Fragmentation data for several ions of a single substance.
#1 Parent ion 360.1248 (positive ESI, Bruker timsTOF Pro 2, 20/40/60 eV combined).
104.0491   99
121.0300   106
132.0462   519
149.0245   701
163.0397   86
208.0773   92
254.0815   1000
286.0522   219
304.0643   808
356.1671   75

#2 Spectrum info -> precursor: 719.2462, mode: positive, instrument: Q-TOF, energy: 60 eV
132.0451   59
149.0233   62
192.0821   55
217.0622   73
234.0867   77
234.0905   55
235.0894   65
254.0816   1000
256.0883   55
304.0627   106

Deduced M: 359.1175 from 360.1248 as [M+H]+, 359.1195 from 719.2462 as [2M+H]+.
{"formula": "C19H21NO4S", "fragments": "from the [2M+H]+ precursor, 304.0627 C15H14NO4S+; 254.0816 C15H12NO3+; 192.0821 C14H10N+; 149.0233 C8H5O3+; 132.0451 C8H6NO+", "smiles": "CC(C)(C)S(=O)Cc1cccc(NC(=O)c2ccc(C(=O)O)cc2)c1", "name": "4-({3-[(2-methylpropane-2-sulfinyl)methyl]phenyl}carbamoyl)benzoic acid"}
